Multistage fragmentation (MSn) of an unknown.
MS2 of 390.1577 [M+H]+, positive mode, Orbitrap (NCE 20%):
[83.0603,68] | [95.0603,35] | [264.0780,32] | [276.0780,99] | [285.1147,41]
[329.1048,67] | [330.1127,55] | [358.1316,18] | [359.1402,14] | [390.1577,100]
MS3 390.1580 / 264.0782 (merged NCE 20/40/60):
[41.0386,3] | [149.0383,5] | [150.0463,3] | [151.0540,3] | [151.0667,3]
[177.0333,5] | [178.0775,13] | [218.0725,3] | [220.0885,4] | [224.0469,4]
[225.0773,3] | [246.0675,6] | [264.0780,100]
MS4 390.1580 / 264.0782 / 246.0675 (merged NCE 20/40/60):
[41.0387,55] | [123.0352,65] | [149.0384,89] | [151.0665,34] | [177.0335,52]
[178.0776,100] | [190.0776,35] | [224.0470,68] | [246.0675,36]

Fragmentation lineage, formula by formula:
C18H21FN5O4+, minus C6H10N2O gives C12H11FN3O3+, minus H2O gives C12H9FN3O2+
formula	C18H20FN5O4
class	Organoheterocyclic compounds > Diazanaphthalenes > Naphthyridines
smiles	CON=C1CN(c2nc3c(cc2F)c(=O)c(C(=O)O)cn3C2CC2)CC1CN
name	Gemifloxacin
